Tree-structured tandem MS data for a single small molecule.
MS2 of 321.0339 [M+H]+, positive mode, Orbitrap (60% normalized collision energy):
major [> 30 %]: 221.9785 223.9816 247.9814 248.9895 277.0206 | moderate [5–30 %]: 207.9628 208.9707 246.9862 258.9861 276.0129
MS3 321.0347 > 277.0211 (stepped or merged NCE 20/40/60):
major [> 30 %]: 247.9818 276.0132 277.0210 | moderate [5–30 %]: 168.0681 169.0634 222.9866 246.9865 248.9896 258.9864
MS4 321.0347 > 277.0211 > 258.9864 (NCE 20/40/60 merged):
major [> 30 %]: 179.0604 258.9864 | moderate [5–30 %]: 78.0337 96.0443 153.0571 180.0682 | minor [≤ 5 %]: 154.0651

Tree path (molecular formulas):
C13H14BrN4O+ -(CH2NO)-> C12H12BrN3+ -(H4N)-> C12H8BrN2+
1. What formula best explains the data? C13H13BrN4O
2. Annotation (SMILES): NC(=O)C1CCCN1c1ncnc2ccc(Br)cc12
